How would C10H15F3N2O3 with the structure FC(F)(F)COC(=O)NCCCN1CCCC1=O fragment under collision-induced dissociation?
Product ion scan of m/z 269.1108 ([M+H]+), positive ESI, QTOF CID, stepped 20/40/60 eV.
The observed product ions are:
dominant (> 30 %): 98.060 [C5H8NO+] 126.092 [C7H12NO+] 169.098 [C8H13N2O2+]
intermediate (5–30 %): 69.034 [C4H5O+] 70.065 [C4H8N+] 269.111 [C10H16F3N2O3+]
minor (≤ 5 %): 68.050 [C4H6N+] 83.011 [C2H2F3+] 125.108 [C7H13N2+] 156.027 [C4H5F3NO2+]
